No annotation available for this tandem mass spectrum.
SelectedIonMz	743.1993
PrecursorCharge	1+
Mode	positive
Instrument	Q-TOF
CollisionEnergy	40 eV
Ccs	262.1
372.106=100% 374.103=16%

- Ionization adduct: [2M+H]+
- Top-ranked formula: C15H21N3O4S2
- Suggested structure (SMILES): Cc1cc(S(=O)(=O)N2CCOC(c3nnc(C(C)C)o3)C2)c(C)s1
